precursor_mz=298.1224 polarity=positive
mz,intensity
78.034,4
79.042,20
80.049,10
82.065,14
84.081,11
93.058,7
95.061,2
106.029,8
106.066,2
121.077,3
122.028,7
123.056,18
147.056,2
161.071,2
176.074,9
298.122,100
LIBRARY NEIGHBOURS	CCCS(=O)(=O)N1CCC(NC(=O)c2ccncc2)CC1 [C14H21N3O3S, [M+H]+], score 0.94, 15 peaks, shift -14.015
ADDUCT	[M+H]+
FORMULA	C13H19N3O3S
FRAGMENTS	123.056 C6H7N2O+, 84.081 C5H10N+, 82.065 C5H8N+, 80.049 C5H6N+, 79.042 C5H5N+
SMILES	CCS(=O)(=O)N1CCC(NC(=O)c2ccncc2)CC1
NAME	N-[1-(ethanesulfonyl)piperidin-4-yl]pyridine-4-carboxamide
INSTRUMENT	Bruker timsTOF Pro 2
COLLISION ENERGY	20/40/60 eV combined
CCS	168.3
